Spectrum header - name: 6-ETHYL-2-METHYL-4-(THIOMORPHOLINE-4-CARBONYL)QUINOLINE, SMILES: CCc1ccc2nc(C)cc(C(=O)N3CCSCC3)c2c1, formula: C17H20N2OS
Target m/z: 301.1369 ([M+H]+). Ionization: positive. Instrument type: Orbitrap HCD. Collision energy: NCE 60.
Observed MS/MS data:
s (above 30% of base peak) at m/z 157.0889 [C11H11N+] 172.1124 [C12H14N+].
m (5-30%) at m/z 171.1048 [C12H13N+] 186.1282.
w (below 5%) at m/z 114.0374 [C5H8NS+] 143.0733 [C10H9N+] 156.0811 [C11H10N+] 158.0967 [C11H12N+] 170.0970 [C12H12N+] 185.1204 301.1376 [C17H21N2OS+].
